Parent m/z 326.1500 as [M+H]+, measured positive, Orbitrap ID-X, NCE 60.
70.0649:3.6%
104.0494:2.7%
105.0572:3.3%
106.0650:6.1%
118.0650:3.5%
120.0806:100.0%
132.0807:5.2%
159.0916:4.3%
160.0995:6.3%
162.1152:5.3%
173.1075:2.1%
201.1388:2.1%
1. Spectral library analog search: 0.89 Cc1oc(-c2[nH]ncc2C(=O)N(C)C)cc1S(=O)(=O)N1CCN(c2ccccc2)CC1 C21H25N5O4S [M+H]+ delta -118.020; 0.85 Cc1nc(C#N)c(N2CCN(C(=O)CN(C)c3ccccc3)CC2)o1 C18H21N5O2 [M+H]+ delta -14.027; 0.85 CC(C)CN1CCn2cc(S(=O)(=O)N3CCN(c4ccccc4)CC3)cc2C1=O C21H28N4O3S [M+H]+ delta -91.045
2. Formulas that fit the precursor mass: C9H21FN7O3P (-0.1 ppm), C18H19N3O3 (+0.3 ppm), C10H23N5O5S (+2.3 ppm), C14H23F3NO2P (+2.7 ppm), C11H16FN9O2 (+5.0 ppm); 20 CHNOPSFCl formulas within 5 ppm
3. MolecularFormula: C18H19N3O3
4. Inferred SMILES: N#CCOc1coc(CN2CCN(c3ccccc3)CC2)cc1=O
